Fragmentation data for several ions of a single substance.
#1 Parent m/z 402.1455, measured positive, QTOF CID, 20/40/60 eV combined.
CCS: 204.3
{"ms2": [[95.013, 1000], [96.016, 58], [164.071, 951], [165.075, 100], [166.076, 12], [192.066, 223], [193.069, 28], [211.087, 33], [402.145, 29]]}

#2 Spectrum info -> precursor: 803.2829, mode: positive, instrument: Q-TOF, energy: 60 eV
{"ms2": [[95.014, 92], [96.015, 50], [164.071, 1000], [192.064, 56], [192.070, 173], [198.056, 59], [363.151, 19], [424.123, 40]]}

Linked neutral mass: 401.1382 from 402.1455 as [M+H]+; 401.1378 from 803.2829 as [2M+H]+
1. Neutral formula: C23H19N3O4
2. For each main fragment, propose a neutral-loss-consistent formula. from the [M+H]+ precursor, 211.087 C13H11N2O+; 192.066 C10H10NO3+; 164.071 C9H10NO2+; 95.013 C5H3O2+
3. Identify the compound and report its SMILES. O=C(Nc1ccc(-c2nc3ccccc3o2)cc1)C1CCCN1C(=O)c1ccco1
